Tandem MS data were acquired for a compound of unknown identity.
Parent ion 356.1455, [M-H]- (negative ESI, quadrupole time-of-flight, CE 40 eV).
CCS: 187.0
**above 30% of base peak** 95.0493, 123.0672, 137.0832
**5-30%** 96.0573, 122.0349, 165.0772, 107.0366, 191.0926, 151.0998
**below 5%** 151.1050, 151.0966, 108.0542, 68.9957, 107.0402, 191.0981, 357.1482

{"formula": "C14H18F3N7O", "rdbe": "8", "smiles": "C(n1nc(NC(=O)C2Cn3c(C)nnc3CN2C)cc1C)C(F)(F)F"}
